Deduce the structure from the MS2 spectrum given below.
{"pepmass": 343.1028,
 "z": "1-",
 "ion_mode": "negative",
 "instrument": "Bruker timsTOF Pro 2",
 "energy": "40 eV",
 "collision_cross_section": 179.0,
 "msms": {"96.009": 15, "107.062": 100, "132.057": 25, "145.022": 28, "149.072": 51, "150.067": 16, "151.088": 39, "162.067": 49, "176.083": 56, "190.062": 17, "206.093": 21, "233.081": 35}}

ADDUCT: [M-H]-
FORMULA: C14H15F3N4O3
SMILES: CC1Cc2c(C(=O)NCc3cc(C(F)(F)F)no3)n[nH]c2C(C)O1
